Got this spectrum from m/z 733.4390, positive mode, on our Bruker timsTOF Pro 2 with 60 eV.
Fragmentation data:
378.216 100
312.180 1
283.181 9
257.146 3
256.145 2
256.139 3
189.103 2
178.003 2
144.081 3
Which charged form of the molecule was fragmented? [2M+Na]+. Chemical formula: C21H29N3O2. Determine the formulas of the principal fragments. 378.216 C21H29N3NaO2+; 283.181 C18H23N2O+; 144.081 C10H10N+. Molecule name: N-{[2-(4-acetylpiperazin-1-yl)phenyl]methyl}spiro[2.4]heptane-1-carboxamide. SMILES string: CC(=O)N1CCN(c2ccccc2CNC(=O)C2CC23CCCC3)CC1.
